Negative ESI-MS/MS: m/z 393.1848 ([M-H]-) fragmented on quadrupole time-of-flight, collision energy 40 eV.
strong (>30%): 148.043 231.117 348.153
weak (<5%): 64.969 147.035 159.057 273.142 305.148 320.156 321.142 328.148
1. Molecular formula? C20H30N2O4S
2. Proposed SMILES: COCc1cccc(CC(=O)N2CCCC(S(=O)(=O)NC3CCCC3)C2)c1
